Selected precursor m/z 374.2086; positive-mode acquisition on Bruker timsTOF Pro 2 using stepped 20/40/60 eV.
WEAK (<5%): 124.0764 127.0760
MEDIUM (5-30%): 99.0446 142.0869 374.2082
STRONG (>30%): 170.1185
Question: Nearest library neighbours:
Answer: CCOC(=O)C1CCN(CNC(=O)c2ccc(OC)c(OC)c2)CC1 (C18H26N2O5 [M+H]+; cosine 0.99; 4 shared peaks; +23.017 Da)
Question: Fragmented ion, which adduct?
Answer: [M+H]+
Question: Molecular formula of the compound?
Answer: C20H27N3O4
Question: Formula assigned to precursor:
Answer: C20H28N3O4+
Question: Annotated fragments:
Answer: 170.1185 C9H16NO2+; 142.0869 C7H12NO2+; 99.0446 C5H7O2+
Question: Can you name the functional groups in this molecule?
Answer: ester; amide; lactam; tertiary amine; benzene ring; piperidine
Question: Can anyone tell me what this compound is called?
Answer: ethyl 1-[2-(2,2-dimethyl-3-oxo-1,2,3,4-tetrahydroquinoxalin-1-yl)-2-oxoethyl]piperidine-3-carboxylate
Question: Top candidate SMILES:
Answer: CCOC(=O)C1CCCN(CC(=O)N2c3ccccc3NC(=O)C2(C)C)C1
